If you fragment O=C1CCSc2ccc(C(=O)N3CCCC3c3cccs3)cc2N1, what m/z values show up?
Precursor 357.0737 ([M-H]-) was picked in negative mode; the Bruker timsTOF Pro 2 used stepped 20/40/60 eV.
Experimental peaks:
148.994	39	C7H3NOS-
205.008	13	C9H5N2O2S-
205.011	2
329.043	100	C16H13N2O2S2-
357.073	83	C18H17N2O2S2-
Collision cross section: 189.6
